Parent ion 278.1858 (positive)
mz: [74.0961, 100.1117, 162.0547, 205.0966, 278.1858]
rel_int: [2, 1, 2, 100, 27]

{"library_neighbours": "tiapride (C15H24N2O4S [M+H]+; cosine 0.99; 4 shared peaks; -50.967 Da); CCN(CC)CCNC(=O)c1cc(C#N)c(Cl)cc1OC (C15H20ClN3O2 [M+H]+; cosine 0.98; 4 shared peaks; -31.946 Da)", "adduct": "[M+H]+", "formula": "C15H23N3O2", "precursor_ion": "C15H24N3O2+", "fragments": "205.0966 C11H13N2O2+", "class": "Benzene and substituted derivatives / Benzoic acids and derivatives", "smiles": "CCN(CC)CCNC(=O)c1ccc(NC(C)=O)cc1", "name": "N-Acetylprocainamide", "instrument": "Orbitrap ID-X", "collision_energy": "NCE 20%"}
